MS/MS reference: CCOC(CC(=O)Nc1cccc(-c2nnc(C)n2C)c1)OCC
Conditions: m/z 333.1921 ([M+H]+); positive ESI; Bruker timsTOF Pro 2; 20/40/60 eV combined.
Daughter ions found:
159.056 = 9
189.114 = 16 = C10H13N4+
215.094 = 83 = C11H11N4O+
231.125 = 5 = C12H15N4O+
241.109 = 25 = C13H13N4O+
243.125 = 17 = C13H15N4O+
287.152 = 100 = C15H19N4O2+
333.195 = 8 = C17H25N4O3+
